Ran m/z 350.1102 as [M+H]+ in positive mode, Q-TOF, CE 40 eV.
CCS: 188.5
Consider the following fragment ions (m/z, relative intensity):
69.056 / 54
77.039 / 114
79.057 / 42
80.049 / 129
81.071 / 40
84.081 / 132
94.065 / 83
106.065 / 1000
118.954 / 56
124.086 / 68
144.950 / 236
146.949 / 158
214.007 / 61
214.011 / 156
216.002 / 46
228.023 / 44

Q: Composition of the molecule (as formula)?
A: C17H20ClN3OS
Q: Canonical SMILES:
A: CC(c1ccncc1)N1CCC(NC(=O)c2ccc(Cl)s2)CC1
